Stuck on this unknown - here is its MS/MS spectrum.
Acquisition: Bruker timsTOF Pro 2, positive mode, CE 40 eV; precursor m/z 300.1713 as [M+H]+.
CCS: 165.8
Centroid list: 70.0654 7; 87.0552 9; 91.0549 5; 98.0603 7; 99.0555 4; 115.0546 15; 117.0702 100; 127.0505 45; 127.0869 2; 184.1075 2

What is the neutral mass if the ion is [M+H]+? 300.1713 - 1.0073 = 299.1640 Da.
Note: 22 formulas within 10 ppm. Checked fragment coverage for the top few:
C14H22FN3O3 -1.7 ppm, 93%
C17H21N3O2 +2.2 ppm, 100%
C12H22ClN7 +5.0 ppm, 93%
C10H18FN9O +7.3 ppm, 100%
C14H25N3O2S -9.1 ppm, 93%
Parsimony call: C17H21N3O2 (+2.2 ppm, RDBE 9) beats C10H18FN9O, which covers the fragments equally but needs more heteroatom kinds.
What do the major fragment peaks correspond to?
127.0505 C5H7N2O2+, loss of C12H15N
117.0702 C9H9+, loss of C8H13N3O2
115.0546 C9H7+, loss of C8H15N3O2
99.0555 C4H7N2O+, loss of C13H15NO
98.0603 C5H8NO+, loss of C12H14N2O
91.0549 C7H7+, loss of C10H15N3O2; benzyl/tropylium
87.0552 C3H7N2O+, loss of C14H15NO
70.0654 C4H8N+, loss of C13H14N2O2
Annotation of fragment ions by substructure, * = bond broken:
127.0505 *CC(=O)N1CCNC1=O
117.0702 *C1CCc2ccccc21
115.0546 *C1CCc2ccccc21
98.0603 *C(=O)CN(*)C1CC1
The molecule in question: 1-{2-[cyclopropyl(2,3-dihydro-1H-inden-1-yl)amino]acetyl}imidazolidin-2-one (C17H21N3O2), SMILES O=C(CN(C1CC1)C1CCc2ccccc21)N1CCNC1=O.
